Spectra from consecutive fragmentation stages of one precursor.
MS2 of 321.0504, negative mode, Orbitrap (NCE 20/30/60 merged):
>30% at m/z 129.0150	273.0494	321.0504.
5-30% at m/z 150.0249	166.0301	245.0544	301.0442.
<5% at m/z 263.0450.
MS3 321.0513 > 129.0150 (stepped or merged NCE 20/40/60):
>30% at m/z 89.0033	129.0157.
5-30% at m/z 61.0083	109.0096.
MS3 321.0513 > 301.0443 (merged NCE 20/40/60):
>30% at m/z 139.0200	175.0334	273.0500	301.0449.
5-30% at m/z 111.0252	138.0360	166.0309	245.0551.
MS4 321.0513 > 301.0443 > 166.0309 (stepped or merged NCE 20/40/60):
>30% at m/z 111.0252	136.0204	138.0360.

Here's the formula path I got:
C15H11F2N2O2S- -(FH)-> C15H10FN2O2S- -(C7H5NS)-> C8H5FNO2-
- What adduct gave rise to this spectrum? [M-H]-
- Elemental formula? C15H12F2N2O2S
- Structure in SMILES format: Cc1sc(NC(=O)COc2ccc(F)cc2F)c(C#N)c1C
